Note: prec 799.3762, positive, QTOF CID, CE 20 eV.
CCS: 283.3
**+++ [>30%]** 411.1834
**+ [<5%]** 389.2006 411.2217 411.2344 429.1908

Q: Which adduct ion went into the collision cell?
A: [2M+Na]+
Q: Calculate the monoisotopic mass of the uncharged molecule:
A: 388.1933
Q: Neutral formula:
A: C20H28N4O2S
